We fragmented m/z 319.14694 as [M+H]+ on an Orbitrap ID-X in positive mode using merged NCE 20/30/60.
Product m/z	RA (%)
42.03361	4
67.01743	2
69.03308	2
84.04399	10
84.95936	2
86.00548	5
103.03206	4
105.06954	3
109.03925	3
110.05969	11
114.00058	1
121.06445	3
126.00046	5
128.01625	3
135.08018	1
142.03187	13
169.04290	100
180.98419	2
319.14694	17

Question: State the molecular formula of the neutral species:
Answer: C17H22N2O2S
Question: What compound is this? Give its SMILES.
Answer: Cc1ccc(C(C)C)c(OCCSc2nc(=O)cc(C)[nH]2)c1
